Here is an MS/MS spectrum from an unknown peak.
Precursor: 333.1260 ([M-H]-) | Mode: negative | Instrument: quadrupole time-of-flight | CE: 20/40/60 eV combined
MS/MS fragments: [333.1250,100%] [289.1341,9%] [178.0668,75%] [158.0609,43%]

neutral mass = 334.1329
precursor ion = C17H18FN2O4-
fragments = 289.1341 C16H18FN2O2-, 178.0668 C10H9FNO-, 158.0609 C10H8NO-
neutral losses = CO2 (carbon dioxide) to 289.1341
formula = C17H19FN2O4
rdbe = 9
groups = carboxylic acid; amide; lactam; benzene ring; pyrrolidine; aryl fluoride
smiles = CC1(C(=O)O)CCN(C(=O)c2cc(N3CCCC3=O)ccc2F)C1
